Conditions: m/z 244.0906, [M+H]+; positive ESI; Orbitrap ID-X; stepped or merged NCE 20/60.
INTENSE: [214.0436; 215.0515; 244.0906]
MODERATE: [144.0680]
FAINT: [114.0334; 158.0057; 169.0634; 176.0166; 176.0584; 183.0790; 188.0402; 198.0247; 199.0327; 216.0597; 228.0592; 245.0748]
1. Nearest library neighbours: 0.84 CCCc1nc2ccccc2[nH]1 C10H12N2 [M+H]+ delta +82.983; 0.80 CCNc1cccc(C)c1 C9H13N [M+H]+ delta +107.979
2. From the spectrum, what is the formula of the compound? C13H13N3S
3. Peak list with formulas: 215.0515 C11H9N3S+, 214.0436 C11H8N3S+
4. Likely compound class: Organoheterocyclic compounds > Quinolines and derivatives > Aminoquinolines and derivatives
5. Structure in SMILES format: CCCc1nc2c(N)nc3ccccc3c2s1
